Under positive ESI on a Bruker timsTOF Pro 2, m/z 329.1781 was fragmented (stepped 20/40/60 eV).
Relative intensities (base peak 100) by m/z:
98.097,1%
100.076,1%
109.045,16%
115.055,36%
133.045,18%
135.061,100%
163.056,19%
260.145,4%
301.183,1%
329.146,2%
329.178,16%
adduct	[M+H]+
formula	C18H21FN4O
fragments	163.056 C10H8FO+, 135.061 C9H8F+, 133.045 C9H6F+, 115.055 C9H7+, 109.045 C7H6F+
diagnostic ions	109.045 = fluorobenzyl
rdbe	10
smiles	O=C(N1CCC(Cn2cncn2)CC1)C1(c2ccccc2F)CC1
name	1-[1-(2-fluorophenyl)cyclopropanecarbonyl]-4-[(1H-1,2,4-triazol-1-yl)methyl]piperidine
